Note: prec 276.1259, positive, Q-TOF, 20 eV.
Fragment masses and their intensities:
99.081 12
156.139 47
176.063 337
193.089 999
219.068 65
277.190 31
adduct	[M+H]+
formula	C13H14FN5O
smiles	O=C(NCc1nc(-c2ccc(F)cc2)n[nH]1)NC1CC1
